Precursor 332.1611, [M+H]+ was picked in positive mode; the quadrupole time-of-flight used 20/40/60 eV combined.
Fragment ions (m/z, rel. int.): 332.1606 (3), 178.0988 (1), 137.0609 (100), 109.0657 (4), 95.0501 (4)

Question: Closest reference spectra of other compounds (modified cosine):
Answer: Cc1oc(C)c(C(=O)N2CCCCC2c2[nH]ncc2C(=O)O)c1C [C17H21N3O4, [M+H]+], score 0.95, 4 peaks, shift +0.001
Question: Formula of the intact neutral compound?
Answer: C17H21N3O4
Question: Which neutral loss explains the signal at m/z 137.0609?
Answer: C9H13N3O2
Question: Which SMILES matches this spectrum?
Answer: Cc1oc(C)c(C(=O)N2CCC(n3cc(C(=O)O)cn3)CC2)c1C
